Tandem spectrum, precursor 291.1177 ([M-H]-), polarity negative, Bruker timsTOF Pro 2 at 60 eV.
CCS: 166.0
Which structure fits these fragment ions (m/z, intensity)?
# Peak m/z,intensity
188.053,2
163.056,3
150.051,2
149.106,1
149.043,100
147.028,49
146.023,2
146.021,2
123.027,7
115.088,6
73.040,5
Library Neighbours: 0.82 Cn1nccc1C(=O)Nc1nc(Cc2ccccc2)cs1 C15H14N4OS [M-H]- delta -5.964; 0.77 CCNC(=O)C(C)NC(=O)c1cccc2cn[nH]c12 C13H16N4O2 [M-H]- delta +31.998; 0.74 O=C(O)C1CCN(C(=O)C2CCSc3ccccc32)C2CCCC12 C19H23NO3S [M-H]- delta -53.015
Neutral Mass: 292.1245
Candidate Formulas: C15H20N2O2S (+1.5 ppm), C14H22ClFO3 (+2.8 ppm), C17H21ClO2 (+6.7 ppm), C16H21O3P (+7.3 ppm), C13H19F3N2S (+9.8 ppm); 30 CHNOPSFCl formulas within 10 ppm
Formula: C15H20N2O2S
Fragments: 149.043 C9H9S-; 147.028 C9H7S-; 123.027 C7H7S-; 115.088 C5H11N2O-; 73.040 C2H5N2O-
Smiles: Cc1ccc2c(c1)SC(C(=O)NCC(=O)NC(C)C)C2
Name: 2-[(6-methyl-2,3-dihydro-1-benzothiophen-2-yl)formamido]-N-(propan-2-yl)acetamide
